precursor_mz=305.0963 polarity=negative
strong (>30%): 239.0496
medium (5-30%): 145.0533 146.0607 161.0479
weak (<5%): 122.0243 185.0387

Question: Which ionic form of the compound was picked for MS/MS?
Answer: [M-H]-
Question: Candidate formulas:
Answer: C15H18N2O3S (-0.8 ppm), C9H17F3N2O6 (-1.0 ppm), C16H11FN6 (+2.1 ppm), C15H15F5O (-2.4 ppm), C12H16F2N2O5 (+2.8 ppm); 29 CHNOPSFCl formulas within 5 ppm
Question: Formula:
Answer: C15H18N2O3S
Question: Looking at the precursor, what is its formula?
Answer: C15H17N2O3S-
Question: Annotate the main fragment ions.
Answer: 239.0496 C10H11N2O3S-, 185.0387 C7H9N2O2S-, 146.0607 C9H8NO-, 145.0533 C9H7NO-
Question: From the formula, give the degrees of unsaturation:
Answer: 8
Question: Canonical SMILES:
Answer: CNS(=O)(=O)c1ccc(NC(=O)C2CC3C=CC2C3)cc1
Question: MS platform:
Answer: Orbitrap ID-X
Question: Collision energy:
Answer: NCE 45
